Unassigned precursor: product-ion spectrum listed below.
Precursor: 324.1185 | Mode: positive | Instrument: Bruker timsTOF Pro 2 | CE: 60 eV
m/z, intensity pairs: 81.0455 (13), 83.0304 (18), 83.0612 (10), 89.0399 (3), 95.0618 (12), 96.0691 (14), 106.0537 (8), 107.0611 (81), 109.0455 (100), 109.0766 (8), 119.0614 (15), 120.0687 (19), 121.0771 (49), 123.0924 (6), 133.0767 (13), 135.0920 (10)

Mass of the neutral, [M+H]+ basis: 324.1185 - 1.0073 = 323.1112 Da
Accurate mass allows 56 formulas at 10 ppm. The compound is C15H18FN3O2S (+2.6 ppm, 8 rings plus double bonds).
Fragment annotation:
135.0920 C8H11N2+, loss of C7H8FNO2S
120.0687 C7H8N2+, loss of C8H11FNO2S
109.0766 C6H9N2+, loss of C9H10FNO2S
109.0455 C7H6F+, loss of C8H13N3O2S; fluorobenzyl
96.0691 C5H8N2+, loss of C10H11FNO2S
83.0612 C4H7N2+, loss of C11H12FNO2S
Fragmentation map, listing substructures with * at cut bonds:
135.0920 *CCCC(*)c1nccn1C
120.0687 *CCC(*)c1nccn1C
109.0766 *CC(*)c1nccn1C
109.0455 *c1ccc(F)cc1C
Compound: Cc1cc(F)ccc1S(=O)(=O)N1CCCC1c1nccn1C; Formula: C15H18FN3O2S
